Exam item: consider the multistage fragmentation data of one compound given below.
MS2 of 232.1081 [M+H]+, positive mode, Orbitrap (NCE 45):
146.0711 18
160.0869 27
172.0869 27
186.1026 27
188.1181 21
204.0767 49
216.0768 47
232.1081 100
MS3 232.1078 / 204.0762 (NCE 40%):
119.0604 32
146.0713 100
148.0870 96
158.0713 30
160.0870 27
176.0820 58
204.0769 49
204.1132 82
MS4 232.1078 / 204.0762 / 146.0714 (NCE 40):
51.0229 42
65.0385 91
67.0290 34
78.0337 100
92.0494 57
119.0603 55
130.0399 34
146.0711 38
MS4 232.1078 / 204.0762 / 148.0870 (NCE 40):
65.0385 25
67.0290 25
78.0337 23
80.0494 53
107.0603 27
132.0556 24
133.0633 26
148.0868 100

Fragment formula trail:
C12H14N3O2+, minus C2H4 gives C10H10N3O2+, minus C2H2O2 gives C8H8N3+
C12H14N3O2+, minus C2H4 gives C10H10N3O2+, minus C2O2 gives C8H10N3+
{"formula": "C12H13N3O2", "smiles": "C1CC1c1cc(C(=O)O)c2c(C)nn(C)c2n1"}
